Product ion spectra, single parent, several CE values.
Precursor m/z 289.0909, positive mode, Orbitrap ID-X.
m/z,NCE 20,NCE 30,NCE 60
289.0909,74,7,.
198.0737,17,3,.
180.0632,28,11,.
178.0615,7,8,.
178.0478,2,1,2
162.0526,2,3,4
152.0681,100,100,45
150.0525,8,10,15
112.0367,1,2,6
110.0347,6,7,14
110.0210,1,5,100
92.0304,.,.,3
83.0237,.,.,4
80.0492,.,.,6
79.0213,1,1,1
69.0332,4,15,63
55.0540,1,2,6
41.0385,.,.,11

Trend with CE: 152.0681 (C6H9F3N+) dominant early, 110.0210 (C3H3F3N+) dominant late.
Anyone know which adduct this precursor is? [M+H]+. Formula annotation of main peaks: 152.0681 C6H9F3N+; 150.0525 C6H7F3N+; 110.0347 C4H4N3O+; 110.0210 C3H3F3N+; 41.0385 C3H5+. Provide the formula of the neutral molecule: C11H11F3N4O2. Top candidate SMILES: FC(F)(F)CN1CCC(c2nc(-c3cocn3)no2)C1. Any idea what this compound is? 3-(1,3-oxazol-4-yl)-5-[1-(2,2,2-trifluoroethyl)pyrrolidin-3-yl]-1,2,4-oxadiazole.
